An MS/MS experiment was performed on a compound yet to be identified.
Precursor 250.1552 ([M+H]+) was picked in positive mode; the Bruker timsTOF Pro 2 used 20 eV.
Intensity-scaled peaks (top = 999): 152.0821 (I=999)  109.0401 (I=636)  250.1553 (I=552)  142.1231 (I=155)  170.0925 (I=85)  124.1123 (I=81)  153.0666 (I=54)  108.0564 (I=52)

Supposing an [M+H]+ ion, M works out to 250.1552 - 1.0073 = 249.1479 Da.
Against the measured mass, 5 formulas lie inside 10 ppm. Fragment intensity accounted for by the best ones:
C13H19N3O2 +0.8 ppm, 100%
C10H20FN3O3 -3.8 ppm, 11%
C8H20ClN7 +4.2 ppm, 90%
C11H24NO3P -5.8 ppm, 11%
C12H24ClNO2 -6.6 ppm, 8%
Selected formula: C13H19N3O2 (error +0.8 ppm, RDBE 6).
The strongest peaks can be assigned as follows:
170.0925 C7H12N3O2+, loss of C6H8
153.0666 C7H9N2O2+, loss of C6H11N
152.0821 C7H10N3O+, loss of C6H10O
142.1231 C8H16NO+, loss of C5H4N2O
124.1123 C8H14N+, loss of C5H6N2O2
109.0401 C5H5N2O+, loss of C8H15NO
108.0564 C5H6N3+, loss of C8H14O2
Fragment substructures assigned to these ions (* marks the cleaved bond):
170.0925 *OCCN(*)C(=O)c1cc(C)n[nH]1
152.0821 *CCN(*)C(=O)c1cc(C)n[nH]1
142.1231 *N1CCOC2CCCCC21
109.0401 *C(=O)c1cc(C)n[nH]1
Result: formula C13H19N3O2, SMILES Cc1cc(C(=O)N2CCOC3CCCCC32)[nH]n1
A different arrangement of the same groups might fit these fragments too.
